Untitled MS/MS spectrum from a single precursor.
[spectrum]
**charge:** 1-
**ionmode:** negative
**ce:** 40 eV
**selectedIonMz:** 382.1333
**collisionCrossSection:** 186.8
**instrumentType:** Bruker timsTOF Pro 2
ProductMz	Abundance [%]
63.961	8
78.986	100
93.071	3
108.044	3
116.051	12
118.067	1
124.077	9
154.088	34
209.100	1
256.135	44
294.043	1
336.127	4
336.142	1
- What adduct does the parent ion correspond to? [M+HCOO]-
- Annotated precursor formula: C18H24NO6S-
- Assign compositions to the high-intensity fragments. 256.135 C16H18NO2-; 154.088 C8H12NO2-; 124.077 C7H10NO-; 116.051 C8H6N-; 78.986 CH3O2S-
- What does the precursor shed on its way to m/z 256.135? C2H6O4S
- Identify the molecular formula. C17H23NO4S
- Total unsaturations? 7
- Which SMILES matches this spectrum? CS(=O)(=O)Cc1ccccc1CNC(=O)C1CC12CCOCC2
